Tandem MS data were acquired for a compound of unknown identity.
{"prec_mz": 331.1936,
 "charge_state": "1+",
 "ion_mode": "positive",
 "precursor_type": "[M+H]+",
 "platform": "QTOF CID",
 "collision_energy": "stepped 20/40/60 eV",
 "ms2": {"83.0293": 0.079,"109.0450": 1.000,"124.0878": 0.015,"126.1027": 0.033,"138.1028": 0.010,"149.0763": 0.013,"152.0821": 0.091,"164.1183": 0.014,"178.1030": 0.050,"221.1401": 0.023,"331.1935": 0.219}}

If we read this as [M+H]+, the neutral should be 331.1936 - 1.0073 = 330.1863 Da.
formula_candidates=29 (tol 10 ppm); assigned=C18H23FN4O; error=+2.2 ppm; rdbe=9
Product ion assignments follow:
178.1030 C11H13FN+, loss of C7H11N3O
152.0821 C7H10N3O+, loss of C11H14FN
126.1027 C6H12N3+, loss of C12H12FNO
109.0450 C7H6F+, loss of C11H18N4O; fluorobenzyl
Fragment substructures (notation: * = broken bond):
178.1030 *CN(Cc1ccc(F)cc1)C1CC1
152.0821 *C(=O)Nc1c(C)nn(C)c1C
126.1027 *Nc1c(C)nn(C)c1C
109.0450 *Cc1ccc(F)cc1
Record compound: 2-{cyclopropyl[(4-fluorophenyl)methyl]amino}-N-(1,3,5-trimethyl-1H-pyrazol-4-yl)acetamide [C18H23FN4O] Cc1nn(C)c(C)c1NC(=O)CN(Cc1ccc(F)cc1)C1CC1
